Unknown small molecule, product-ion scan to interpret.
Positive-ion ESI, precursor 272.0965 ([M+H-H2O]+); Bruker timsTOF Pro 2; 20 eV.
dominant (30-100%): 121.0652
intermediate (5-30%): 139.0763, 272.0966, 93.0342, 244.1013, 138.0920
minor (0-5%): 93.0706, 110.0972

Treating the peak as [M+H-H2O]+ leaves a neutral of 272.0965 + 17.0033 = 289.0998 Da.
formula_candidates=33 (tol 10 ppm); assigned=C12H19NO5S; error=+4.8 ppm; rdbe=4
Fragment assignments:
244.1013 C11H18NO3S+, loss of carbon monoxide (CO)
139.0763 C8H11O2+, loss of C4H7NO2S
138.0920 C8H12NO+, loss of C4H6O3S
121.0652 C8H9O+, loss of C4H9NO3S
93.0706 C7H9+, loss of C5H9NO4S
93.0342 C6H5O+, loss of C6H13NO3S
Parts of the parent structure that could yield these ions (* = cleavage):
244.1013 *C1C2CCC(C2)C1NC(=O)C(C)S(C)(=O)=O
139.0763 *C1C2CCC(C2)C1C(=O)O
121.0652 *C(=O)C1C2CCC(C2)C1*
93.0706 *C1C2CCC(C2)C1*
Conclusion: rac-(1R,2S,3R,4S)-3-(2-methanesulfonylpropanamido)bicyclo[2.2.1]heptane-2-carboxylic acid, C12H19NO5S, CC(C(=O)NC1C2CCC(C2)C1C(=O)O)S(C)(=O)=O.
